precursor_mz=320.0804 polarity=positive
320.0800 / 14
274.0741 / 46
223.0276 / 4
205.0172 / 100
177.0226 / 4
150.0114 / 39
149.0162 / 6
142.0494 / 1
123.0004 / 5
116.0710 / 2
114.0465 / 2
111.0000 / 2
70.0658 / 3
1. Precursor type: [M+H]+
2. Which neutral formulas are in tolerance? C16H9F4N3 (-0.4 ppm), C10H11F2N5O5 (+0.9 ppm), C15H14ClN3O3 (+2.4 ppm), C13H16ClF2N3S (+3.0 ppm), C9H16ClF2N3O5 (-4.8 ppm); 69 CHNOPSFCl formulas within 10 ppm
3. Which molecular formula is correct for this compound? C15H14ClN3O3
4. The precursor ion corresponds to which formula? C15H15ClN3O3+
5. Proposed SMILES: O=C(O)C1CCCN1C(=O)c1cc(-c2ccc(Cl)cc2)n[nH]1
6. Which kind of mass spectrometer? Bruker timsTOF Pro 2
7. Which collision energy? stepped 20/40/60 eV
8. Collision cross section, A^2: 174.9
